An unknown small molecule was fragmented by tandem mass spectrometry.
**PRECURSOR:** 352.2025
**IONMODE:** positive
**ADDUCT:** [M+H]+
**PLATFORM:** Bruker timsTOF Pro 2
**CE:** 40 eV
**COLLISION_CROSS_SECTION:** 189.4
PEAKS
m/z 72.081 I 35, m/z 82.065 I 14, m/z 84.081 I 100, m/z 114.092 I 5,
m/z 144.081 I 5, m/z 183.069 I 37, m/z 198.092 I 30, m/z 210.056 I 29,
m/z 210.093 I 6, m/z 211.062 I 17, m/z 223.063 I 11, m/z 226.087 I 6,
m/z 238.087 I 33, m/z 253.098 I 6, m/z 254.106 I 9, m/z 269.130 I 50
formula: C21H25N3O2
smiles: COc1ccc2ccccc2c1-c1cc(CN(C)C2CCNCC2)on1
